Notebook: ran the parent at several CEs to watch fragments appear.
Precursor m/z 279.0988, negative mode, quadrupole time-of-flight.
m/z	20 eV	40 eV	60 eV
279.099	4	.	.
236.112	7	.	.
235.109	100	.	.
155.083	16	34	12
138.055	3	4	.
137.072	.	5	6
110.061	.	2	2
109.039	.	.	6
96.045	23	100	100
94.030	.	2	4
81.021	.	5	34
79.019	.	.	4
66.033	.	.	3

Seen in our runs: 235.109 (C12H15N2O3-) tops the low-energy scan, 96.045 (C5H6NO-) tops the high-energy scan.
Which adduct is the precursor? [M-H]-. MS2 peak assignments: 235.109 C12H15N2O3-, 155.083 C7H11N2O2-, 96.045 C5H6NO-. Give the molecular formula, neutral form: C13H16N2O5. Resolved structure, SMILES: CN1CCC(C(=O)NCc2ccc(C(=O)O)o2)CC1=O.
